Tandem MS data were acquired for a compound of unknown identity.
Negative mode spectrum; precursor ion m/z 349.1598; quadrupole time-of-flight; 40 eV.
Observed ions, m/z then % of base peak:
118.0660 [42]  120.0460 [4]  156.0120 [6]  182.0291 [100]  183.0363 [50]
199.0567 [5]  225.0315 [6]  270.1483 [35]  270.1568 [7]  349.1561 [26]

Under [M-H]-, neutral M equals 349.1598 + 1.0073 = 350.1671 Da.
53 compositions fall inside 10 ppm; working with C18H26N2O3S (+1.9 ppm; RDBE 7).
Consistent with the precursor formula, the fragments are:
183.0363 C8H9NO2S-, loss of C10H16NO
182.0291 C8H8NO2S-, loss of C10H17NO
156.0120 C6H6NO2S-, loss of C12H19NO
118.0660 C8H8N-, loss of C10H17NO3S
Structural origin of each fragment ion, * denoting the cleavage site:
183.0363 *C(C)c1ccc(S(N)(=O)=O)cc1
182.0291 *C(C)c1ccc(S(N)(=O)=O)cc1
156.0120 *c1ccc(S(N)(=O)=O)cc1
118.0660 *NC(C)c1ccc(*)cc1
Match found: C18H26N2O3S / CC(C)=CC1C(C(=O)NC(C)c2ccc(S(N)(=O)=O)cc2)C1(C)C
